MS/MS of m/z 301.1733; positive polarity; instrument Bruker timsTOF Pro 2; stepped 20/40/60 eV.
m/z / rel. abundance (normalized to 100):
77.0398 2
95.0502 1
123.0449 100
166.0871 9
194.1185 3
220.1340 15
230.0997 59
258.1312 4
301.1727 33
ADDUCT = [M+H]+
FORMULA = C15H22F2N2O2
SMILES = CCC1CN(C(=O)c2occ(C)c2C)CCN1CC(F)F
